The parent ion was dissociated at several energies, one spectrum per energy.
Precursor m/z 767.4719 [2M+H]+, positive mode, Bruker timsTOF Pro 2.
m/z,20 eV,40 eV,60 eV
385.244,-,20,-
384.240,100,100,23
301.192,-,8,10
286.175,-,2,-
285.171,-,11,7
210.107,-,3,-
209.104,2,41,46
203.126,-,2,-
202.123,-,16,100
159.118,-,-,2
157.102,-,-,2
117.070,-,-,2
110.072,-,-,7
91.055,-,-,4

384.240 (C21H30N5O2+) is most intense at low collision energy but is overtaken by 202.123 (C13H16NO+) at high collision energy.
{"fragments": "384.240 C21H30N5O2+; 301.192 C18H25N2O2+; 209.104 C9H13N4O2+; 202.123 C13H16NO+", "formula": "C21H29N5O2", "smiles": "C1(Cc2ccccc2)CCN(C(=O)N2CC(OC)CC2c2nncn2C)CC1"}
